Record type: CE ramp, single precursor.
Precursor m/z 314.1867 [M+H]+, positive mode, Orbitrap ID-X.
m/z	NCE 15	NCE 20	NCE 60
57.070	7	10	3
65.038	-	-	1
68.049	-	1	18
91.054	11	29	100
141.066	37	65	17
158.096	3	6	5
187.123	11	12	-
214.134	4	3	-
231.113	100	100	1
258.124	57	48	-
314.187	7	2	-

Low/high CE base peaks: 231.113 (C13H15N2O2+) / 91.054 (C7H7+).
Question: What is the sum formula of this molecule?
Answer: C18H23N3O2
Question: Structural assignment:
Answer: c1ccccc1CN1C2CC(C1C#N)N(C(=O)OC(C)(C)C)C2
